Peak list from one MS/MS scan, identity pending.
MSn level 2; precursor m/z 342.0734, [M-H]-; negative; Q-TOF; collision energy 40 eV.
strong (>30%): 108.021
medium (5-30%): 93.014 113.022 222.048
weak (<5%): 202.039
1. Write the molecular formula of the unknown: C14H15F2N3O3S
2. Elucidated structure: c1cc(F)cc(C(=O)Nc2ccn(CCS(=O)(=O)CC)n2)c1F
